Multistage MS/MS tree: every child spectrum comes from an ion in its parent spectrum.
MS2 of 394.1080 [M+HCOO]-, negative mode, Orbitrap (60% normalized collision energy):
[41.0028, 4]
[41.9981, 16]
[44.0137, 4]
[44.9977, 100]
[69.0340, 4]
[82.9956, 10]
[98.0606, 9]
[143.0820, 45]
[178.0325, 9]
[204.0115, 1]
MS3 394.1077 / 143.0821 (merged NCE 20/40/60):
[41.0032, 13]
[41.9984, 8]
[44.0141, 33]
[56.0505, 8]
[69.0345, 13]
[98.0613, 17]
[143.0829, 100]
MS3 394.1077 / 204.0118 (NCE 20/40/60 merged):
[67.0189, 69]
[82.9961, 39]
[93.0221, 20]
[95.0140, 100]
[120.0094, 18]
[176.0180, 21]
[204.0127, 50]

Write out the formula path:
C17H20N3O6S-, minus C11H9NO4S gives C6H11N2O2-
C17H20N3O6S-, minus C7H14N2O4 gives C10H6NO2S-
Question: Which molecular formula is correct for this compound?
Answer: C16H19N3O4S
Question: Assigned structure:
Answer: Cc1oc(-c2cccs2)nc1CC(=O)N1CCC(O)(C(N)=O)CC1
